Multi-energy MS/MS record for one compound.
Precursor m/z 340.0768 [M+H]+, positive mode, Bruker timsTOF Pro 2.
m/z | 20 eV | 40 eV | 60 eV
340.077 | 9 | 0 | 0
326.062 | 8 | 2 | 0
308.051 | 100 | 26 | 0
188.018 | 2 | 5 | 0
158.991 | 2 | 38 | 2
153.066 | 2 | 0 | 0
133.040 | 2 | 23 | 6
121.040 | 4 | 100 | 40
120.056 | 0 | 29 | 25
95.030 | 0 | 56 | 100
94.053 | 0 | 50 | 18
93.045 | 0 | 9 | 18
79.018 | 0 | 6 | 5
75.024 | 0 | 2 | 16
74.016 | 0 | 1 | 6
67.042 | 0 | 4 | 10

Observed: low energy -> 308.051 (C13H11FN3O3S+) base peak; high energy -> 95.030 (C6H4F+) base peak.
1. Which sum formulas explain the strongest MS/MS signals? 308.051 C13H11FN3O3S+; 158.991 C6H4FO2S+; 133.040 C7H5N2O+; 121.040 C6H5N2O+; 120.056 C6H6N3+; 95.030 C6H4F+; 94.053 C5H6N2+
2. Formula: C14H14FN3O4S
3. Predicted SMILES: COC(=O)c1cc(C2CN(S(=O)(=O)c3cccc(F)c3)C2)n[nH]1
